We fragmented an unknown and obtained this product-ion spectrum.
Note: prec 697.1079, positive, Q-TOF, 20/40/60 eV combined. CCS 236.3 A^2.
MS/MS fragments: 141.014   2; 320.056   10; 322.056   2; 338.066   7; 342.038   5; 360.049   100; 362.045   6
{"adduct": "[2M+Na]+", "formula": "C16H13F2NO3S", "smiles": "O=C(Nc1sc2c(c1C(=O)O)CCCC2)c1c(F)cccc1F", "name": "2-(2,6-difluorobenzamido)-4,5,6,7-tetrahydro-1-benzothiophene-3-carboxylic acid"}
